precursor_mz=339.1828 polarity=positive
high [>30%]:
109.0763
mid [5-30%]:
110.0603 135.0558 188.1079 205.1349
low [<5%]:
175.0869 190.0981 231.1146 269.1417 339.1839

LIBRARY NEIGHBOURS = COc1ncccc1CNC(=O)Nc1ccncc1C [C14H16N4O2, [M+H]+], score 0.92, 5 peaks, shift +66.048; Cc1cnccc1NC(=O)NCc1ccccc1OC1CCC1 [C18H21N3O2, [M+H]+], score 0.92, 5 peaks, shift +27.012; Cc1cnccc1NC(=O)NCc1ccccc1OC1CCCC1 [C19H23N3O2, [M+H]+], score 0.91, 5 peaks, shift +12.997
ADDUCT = [M+H]+
FORMULA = C19H22N4O2
FRAGMENTS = 205.1349 C12H17N2O+; 188.1079 C12H14NO+; 135.0558 C7H7N2O+; 109.0763 C6H9N2+
SMILES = Cc1ccc(N2CC(NC(=O)NCc3ccccn3)CC2=O)cc1C
INSTRUMENT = Orbitrap ID-X
COLLISION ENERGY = NCE 30
